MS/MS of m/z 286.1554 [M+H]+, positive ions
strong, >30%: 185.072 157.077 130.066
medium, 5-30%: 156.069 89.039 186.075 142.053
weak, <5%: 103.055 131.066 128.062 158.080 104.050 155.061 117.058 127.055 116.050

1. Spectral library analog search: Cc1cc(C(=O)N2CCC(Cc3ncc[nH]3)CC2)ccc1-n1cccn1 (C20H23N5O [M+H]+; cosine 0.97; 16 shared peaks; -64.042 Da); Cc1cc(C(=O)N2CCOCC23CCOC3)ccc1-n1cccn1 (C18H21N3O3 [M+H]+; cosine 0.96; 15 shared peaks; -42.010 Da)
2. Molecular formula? C16H19N3O2
3. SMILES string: COCC1(NC(=O)c2ccc(-n3cccn3)c(C)c2)CC1
4. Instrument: Bruker timsTOF Pro 2
5. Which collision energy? 40 eV
6. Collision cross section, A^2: 171.4
